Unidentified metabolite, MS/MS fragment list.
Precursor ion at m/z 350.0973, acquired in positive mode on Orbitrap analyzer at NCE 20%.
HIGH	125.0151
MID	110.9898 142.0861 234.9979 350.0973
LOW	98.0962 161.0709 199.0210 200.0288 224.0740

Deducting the [M+H]+ adduct from the precursor gives 350.0973 - 1.0073 = 349.0900 Da.
Mass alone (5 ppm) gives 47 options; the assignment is C18H20ClNO2S, error -0.9 ppm, RDBE 9.
Peak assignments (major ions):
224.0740 C11H14NO2S+, loss of C7H7Cl
142.0861 C7H12NO2+, loss of C11H9ClS
125.0151 C7H6Cl+, loss of C11H15NO2S; chlorobenzyl
110.9898 C5H3OS+, loss of C13H18ClNO
Give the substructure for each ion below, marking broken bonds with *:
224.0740 *OCC1CCN(C(=O)c2ccsc2)CC1
142.0861 *OCC1CCN(C(*)=O)CC1
125.0151 *Cc1ccc(Cl)cc1
110.9898 *C(=O)c1ccsc1
Record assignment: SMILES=C1CN(C(=O)c2ccsc2)CCC1COCc1ccc(Cl)cc1; formula=C18H20ClNO2S
